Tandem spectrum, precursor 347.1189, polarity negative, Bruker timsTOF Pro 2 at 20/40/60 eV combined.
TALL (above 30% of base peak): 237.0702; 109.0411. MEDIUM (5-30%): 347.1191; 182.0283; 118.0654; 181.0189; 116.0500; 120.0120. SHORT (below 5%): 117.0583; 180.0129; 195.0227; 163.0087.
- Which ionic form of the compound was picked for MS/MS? [M-H]-
- Lost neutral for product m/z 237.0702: C5H6N2O
- Suggest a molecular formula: C16H20N4O3S
- Identify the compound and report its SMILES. Cc1c(NCc2noc(C3CC3)n2)cccc1S(=O)(=O)NC1CC1
